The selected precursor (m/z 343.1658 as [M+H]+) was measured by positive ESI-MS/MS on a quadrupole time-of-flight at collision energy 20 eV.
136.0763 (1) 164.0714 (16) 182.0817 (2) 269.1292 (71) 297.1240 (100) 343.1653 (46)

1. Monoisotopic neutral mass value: 342.1580
2. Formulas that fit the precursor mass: C12H22N8O2S (-0.3 ppm), C19H22N2O4 (+1.7 ppm), C14H23ClN6O2 (+4.2 ppm), C14H22F4N2O3 (+5.5 ppm), C19H23ClN4 (-7.6 ppm); 55 CHNOPSFCl formulas within 10 ppm
3. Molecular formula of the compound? C19H22N2O4
4. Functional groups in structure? ester; amide; benzene ring
5. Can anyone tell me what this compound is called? ethyl 2-(N-methyl-2-cyclopentyl-1,3-oxazole-4-amido)benzoate
6. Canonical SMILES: CCOC(=O)c1ccccc1N(C)C(=O)c1coc(C2CCCC2)n1
